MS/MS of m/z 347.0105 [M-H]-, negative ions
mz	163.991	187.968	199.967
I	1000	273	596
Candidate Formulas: C15H10Cl2N4O2 (-0.9 ppm), C19H9O5P (-2.8 ppm), C11H5FN8O3S (-3.3 ppm), C16H13ClN2OS2 (+5.7 ppm), C7H14F5N2O2PS2 (+6.7 ppm); 139 CHNOPSFCl formulas within 10 ppm
Formula: C15H10Cl2N4O2
Smiles: O=C(NCc1nc(-c2ccccn2)no1)c1ccc(Cl)c(Cl)c1
Instrument: Bruker timsTOF Pro 2
Collision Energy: 40 eV
Ccs: 185.0
